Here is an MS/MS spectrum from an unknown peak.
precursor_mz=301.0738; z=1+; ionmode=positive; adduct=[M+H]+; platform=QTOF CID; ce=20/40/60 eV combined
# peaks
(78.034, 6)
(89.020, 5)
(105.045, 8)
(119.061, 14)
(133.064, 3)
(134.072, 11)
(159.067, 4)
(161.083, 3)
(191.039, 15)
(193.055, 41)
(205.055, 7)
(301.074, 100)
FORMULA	C12H11F3N4S
SMILES	Cn1c(SCCC(F)=C(F)F)nnc1-c1cccnc1
NAME	3-{4-methyl-5-[(3,4,4-trifluorobut-3-en-1-yl)sulfanyl]-4H-1,2,4-triazol-3-yl}pyridine
